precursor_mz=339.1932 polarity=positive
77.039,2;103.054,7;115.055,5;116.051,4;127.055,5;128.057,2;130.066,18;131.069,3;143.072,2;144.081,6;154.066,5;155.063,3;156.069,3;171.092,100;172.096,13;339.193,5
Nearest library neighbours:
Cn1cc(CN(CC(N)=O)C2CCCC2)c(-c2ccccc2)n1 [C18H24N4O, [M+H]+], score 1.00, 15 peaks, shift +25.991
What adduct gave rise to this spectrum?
[M+H]+
Which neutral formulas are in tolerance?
C18H22N6O (+1.2 ppm), C17H32ClFOS (+3.8 ppm), C20H28F2S (-6.1 ppm), C16H32Cl2N2O (-9.6 ppm); 36 CHNOPSFCl formulas within 10 ppm
Give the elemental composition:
C18H22N6O
Determine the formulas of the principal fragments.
171.092 C11H11N2+, 156.069 C10H8N2+, 154.066 C11H8N+
Peaks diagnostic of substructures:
77.039 = phenyl
How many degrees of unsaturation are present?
11
Functional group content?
methoxy; tertiary amine; benzene ring; pyrrolidine; pyrazole
Predicted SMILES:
COC1CN(Cc2cn(C)nc2-c2ccccc2)CC1c1c[nH]nn1
Instrument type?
Bruker timsTOF Pro 2
Collision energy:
stepped 20/40/60 eV
Collision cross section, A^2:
178.2
